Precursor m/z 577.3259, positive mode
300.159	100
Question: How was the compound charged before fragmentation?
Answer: [2M+Na]+
Question: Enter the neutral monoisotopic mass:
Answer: 277.1678
Question: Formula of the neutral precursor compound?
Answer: C16H23NO3
Question: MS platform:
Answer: Bruker timsTOF Pro 2
Question: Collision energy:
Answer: 60 eV
Question: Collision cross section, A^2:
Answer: 241.0
